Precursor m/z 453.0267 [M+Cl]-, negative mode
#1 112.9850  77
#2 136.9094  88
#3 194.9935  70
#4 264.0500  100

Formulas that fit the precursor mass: C17H15Cl2F3N4O (-0.5 ppm), C11H19ClF4N2O6S (-3.7 ppm), C17H12ClFN6O4 (-4.7 ppm); 155 CHNOPSFCl formulas within 5 ppm. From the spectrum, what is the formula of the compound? C17H15Cl2F3N4O. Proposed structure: O=C(Nc1cccc(Cl)c1)N1CCN(c2ncc(C(F)(F)F)cc2Cl)CC1. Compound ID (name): 4-[3-CHLORO-5-(TRIFLUOROMETHYL)PYRIDIN-2-YL]-N-(3-CHLOROPHENYL)PIPERAZINE-1-CARBOXAMIDE. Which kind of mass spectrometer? Orbitrap ID-X. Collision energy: NCE 60.
